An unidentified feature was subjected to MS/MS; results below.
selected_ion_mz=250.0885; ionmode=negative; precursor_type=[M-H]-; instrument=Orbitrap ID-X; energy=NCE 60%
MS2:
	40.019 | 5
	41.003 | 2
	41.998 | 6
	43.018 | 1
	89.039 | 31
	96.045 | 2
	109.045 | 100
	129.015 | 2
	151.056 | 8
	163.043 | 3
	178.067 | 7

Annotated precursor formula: C13H13FNO3-. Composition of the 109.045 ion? C7H6F-. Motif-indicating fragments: 41.998 = cyanate. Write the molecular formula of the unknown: C13H14FNO3. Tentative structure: Cc1cc(F)cc(C(=O)NC2(C(=O)O)CCC2)c1.
